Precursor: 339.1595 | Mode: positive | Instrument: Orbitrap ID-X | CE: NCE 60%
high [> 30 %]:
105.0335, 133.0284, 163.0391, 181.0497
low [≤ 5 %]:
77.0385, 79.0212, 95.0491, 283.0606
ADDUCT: [M+H]+
FORMULA: C21H22O4
GROUPS: ketone; phenol; methoxy; benzene ring; prenyl
SMILES: C(=CC(=O)c1ccc(OC)c(CC=C(C)C)c1O)c1ccc(O)cc1
NAME: 4-Hydroxyderricin
REPORTED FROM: Angelica keiskei, Angelica archangelica
